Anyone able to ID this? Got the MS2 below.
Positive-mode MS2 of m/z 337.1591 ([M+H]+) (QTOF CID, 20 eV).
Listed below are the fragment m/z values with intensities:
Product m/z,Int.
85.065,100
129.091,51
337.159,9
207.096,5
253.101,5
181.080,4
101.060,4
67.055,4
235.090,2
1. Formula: C17H24N2O3S
2. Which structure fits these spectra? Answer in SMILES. CC(OCC1CCCO1)C(=O)Nc1cc(C(C)(C)C)sc1C#N
